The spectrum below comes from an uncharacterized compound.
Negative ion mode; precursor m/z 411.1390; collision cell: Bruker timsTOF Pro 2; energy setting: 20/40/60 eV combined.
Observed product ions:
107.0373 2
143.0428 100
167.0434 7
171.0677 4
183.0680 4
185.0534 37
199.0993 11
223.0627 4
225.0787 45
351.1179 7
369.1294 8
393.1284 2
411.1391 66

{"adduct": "[M-H]-", "neutral_losses": "C2H2O (ketene) to 369.1294", "formula": "C20H18F2N6O2", "smiles": "CC(=O)Nc1cc(F)c(F)cc1NC(=O)CCc1c(C)nc2c(C#N)cnn2c1C"}
